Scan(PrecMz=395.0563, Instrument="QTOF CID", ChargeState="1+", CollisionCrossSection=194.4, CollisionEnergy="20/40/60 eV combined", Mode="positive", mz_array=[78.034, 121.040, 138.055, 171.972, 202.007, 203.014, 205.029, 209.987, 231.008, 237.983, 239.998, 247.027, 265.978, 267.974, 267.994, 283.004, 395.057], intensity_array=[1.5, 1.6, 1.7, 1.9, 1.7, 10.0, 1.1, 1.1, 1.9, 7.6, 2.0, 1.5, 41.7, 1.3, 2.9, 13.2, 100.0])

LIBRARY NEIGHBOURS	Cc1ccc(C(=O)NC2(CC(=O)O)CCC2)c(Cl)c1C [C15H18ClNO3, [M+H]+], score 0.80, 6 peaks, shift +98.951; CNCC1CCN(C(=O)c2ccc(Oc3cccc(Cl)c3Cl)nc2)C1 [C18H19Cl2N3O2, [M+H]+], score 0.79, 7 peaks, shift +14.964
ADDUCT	[M+H]+
NEUTRAL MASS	394.0487
FORMULA	C18H16Cl2N2O4
FRAGMENTS	283.004 C12H9Cl2N2O2+, 265.978 C12H6Cl2NO2+, 237.983 C11H6Cl2NO+
GROUPS	carboxylic acid; amide; benzene ring; pyridine; aryl chloride
NAME	(1S,3R)-3-[6-(2,3-dichlorophenoxy)pyridine-3-amido]cyclopentane-1-carboxylic acid
SMILES	O=C(NC1CCC(C(=O)O)C1)c1ccc(Oc2cccc(Cl)c2Cl)nc1
